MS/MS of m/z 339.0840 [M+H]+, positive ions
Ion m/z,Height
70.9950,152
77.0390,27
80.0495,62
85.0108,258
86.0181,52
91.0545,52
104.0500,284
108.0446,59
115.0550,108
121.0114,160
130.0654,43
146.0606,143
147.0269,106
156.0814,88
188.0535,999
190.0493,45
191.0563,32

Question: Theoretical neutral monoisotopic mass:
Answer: 338.0759
Question: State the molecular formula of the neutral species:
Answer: C15H18N2O3S2
Question: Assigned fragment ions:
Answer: 188.0535 C11H10NS+
Question: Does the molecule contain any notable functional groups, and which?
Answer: amide, sulfone, benzene ring, thiazole
Question: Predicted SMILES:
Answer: Cc1nc(-c2ccccc2)sc1CS(=O)(=O)CC(=O)N(C)C
Question: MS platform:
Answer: Bruker timsTOF Pro 2
Question: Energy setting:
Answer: 60 eV
Question: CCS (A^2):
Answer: 178.6
